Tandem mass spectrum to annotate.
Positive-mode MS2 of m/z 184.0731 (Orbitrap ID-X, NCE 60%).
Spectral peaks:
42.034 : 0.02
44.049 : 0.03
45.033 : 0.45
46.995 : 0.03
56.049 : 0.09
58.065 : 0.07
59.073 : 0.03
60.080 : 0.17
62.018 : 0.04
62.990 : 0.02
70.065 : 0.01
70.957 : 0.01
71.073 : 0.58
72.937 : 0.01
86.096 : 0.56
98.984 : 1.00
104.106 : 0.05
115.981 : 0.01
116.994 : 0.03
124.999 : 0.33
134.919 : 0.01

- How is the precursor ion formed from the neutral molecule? [M]+
- What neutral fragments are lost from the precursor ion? H3O4P (phosphoric acid) to 86.096
- Key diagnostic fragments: 104.106 = choline; 60.080 = protonated trimethylamine; 58.065 = dimethyliminium
- Deduce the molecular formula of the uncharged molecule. C5H15NO4P+
- SMILES: C[N+](C)(C)CCOP(=O)(O)O
- What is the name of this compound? phosphocholine
